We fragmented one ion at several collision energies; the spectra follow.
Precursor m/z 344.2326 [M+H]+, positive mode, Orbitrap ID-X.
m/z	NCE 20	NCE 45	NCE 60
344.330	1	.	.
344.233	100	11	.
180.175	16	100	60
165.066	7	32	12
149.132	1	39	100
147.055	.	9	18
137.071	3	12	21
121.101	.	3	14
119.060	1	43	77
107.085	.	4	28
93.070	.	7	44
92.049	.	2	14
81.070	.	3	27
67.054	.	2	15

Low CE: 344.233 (C20H30N3O2+) most intense. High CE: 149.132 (C11H17+) most intense.
1. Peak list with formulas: 180.175 C12H22N+, 165.066 C8H9N2O2+, 149.132 C11H17+, 147.055 C8H7N2O+, 137.071 C7H9N2O+, 121.101 C9H13+, 119.060 C7H7N2+, 107.085 C8H11+
2. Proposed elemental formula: C20H29N3O2
3. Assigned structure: CN(CC12CC3CC(CC(C3)C1)C2)C(=O)c1cn[nH]c1C1CCOC1
